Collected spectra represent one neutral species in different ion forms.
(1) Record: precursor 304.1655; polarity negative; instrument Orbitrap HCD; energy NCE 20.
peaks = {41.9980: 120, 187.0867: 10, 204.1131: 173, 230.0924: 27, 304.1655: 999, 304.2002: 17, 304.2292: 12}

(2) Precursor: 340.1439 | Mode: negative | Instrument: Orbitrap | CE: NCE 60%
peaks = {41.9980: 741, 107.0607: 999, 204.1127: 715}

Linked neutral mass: 305.1728 from 304.1655 as [M-H]-; 305.1745 from 340.1439 as [M+Cl]-
formula	C16H23N3O3
fragments	from the [M-H]- precursor, 204.1131 C11H14N3O-, 41.9980 CNO-
smiles	CC(C)(C)OC(=O)N1CCC(C(=O)Nc2ccccc2N)C1
